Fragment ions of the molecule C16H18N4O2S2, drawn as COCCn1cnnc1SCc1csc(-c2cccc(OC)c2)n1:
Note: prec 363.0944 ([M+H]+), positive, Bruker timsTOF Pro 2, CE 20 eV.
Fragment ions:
mz,intensity
204.0485,999
206.0448,52
363.0951,472
